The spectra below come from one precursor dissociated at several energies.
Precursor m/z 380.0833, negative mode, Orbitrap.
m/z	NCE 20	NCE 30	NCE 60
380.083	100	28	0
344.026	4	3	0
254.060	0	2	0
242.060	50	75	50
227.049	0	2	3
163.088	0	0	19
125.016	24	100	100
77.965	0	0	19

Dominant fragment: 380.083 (C17H19ClN3O3S-) at low energy, 125.016 (C7H6Cl-) at high energy.
1. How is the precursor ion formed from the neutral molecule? [M-H]-
2. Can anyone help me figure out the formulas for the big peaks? 242.060 C9H12N3O3S-; 163.088 C9H11N2O-; 125.016 C7H6Cl-; 77.965 NO2S-
3. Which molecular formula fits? C17H20ClN3O3S
4. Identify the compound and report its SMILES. CN1CCCn2cc(S(=O)(=O)NCCc3ccc(Cl)cc3)cc2C1=O
5. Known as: N-[2-(4-CHLOROPHENYL)ETHYL]-2-METHYL-1-OXO-1H,2H,3H,4H,5H-PYRROLO[1,2-A][1,4]DIAZEPINE-8-SULFONAMIDE
